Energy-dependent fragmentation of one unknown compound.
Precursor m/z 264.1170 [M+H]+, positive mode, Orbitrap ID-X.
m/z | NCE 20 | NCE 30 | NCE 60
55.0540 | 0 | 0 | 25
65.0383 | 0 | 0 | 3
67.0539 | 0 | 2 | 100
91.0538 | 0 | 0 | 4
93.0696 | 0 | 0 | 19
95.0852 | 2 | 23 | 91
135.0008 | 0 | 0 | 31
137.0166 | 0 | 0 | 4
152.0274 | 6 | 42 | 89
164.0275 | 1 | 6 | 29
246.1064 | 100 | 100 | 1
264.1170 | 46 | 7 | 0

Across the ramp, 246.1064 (C13H16N3S+) is the base peak at the low end and 67.0539 (C5H7+) at the high end.
Q: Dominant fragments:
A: 246.1064 C13H16N3S+; 164.0275 C7H6N3S+; 152.0274 C6H6N3S+; 135.0008 C6H3N2S+; 95.0852 C7H11+; 93.0696 C7H9+; 67.0539 C5H7+; 55.0540 C4H7+
Q: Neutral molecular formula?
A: C13H17N3OS
Q: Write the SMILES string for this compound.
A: c12ncnc(NCC3(O)CCCCC3)c1ccs2
